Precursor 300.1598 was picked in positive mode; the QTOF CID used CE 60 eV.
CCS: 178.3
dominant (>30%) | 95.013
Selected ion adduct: [M+H]+
Write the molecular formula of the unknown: C18H21NO3
Elemental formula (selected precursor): C18H22NO3+
Please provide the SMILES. Cc1ccc(OC2CCN(C(=O)c3ccoc3)CC2)cc1C
